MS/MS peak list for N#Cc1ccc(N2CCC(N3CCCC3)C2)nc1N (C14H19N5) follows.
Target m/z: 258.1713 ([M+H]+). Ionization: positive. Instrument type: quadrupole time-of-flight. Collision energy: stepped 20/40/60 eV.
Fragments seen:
91.029 24 C5H3N2+
118.040 53 C6H4N3+
147.067 30 C7H7N4+
161.083 27 C8H9N4+
171.068 13 C9H7N4+
187.099 100 C10H11N4+
230.141 25 C12H16N5+
258.172 77 C14H20N5+
CCS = 160.1
